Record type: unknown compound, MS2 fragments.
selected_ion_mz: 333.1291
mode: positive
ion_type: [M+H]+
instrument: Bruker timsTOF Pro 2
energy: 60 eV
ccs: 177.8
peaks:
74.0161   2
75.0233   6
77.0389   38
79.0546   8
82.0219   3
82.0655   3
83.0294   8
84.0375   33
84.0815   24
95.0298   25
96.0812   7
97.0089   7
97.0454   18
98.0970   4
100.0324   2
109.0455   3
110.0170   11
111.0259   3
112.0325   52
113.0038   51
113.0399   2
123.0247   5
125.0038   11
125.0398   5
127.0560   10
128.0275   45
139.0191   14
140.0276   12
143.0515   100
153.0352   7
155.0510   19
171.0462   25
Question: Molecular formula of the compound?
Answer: C14H21FN2O4S
Question: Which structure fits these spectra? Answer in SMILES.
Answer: COc1cc(F)c(S(=O)(=O)N2CCCCC2CN)cc1OC
